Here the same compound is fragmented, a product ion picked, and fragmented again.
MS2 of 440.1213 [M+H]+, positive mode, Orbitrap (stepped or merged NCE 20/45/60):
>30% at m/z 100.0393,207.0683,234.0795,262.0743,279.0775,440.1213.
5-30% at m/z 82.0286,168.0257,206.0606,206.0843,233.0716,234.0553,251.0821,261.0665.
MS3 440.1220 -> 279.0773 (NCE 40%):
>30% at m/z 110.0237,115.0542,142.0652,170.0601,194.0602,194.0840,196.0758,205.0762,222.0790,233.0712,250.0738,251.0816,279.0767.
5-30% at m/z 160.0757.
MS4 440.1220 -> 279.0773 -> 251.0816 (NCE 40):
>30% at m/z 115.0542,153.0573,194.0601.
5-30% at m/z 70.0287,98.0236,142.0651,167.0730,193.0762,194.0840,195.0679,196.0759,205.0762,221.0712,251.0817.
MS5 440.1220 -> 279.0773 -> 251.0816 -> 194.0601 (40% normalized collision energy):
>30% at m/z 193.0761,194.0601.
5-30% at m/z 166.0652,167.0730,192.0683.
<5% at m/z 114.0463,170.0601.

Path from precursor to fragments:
C23H17F3N3O3+ -(C7H6F3N)-> C16H11N2O3+ -(CO)-> C15H11N2O2+ -(C2H3NO)-> C13H8NO+
Formula	C23H16F3N3O3
Smiles	C(F)(F)(F)c1cccc(NC(=O)c2cccc3cc(Oc4cc(CO)ncn4)ccc23)c1
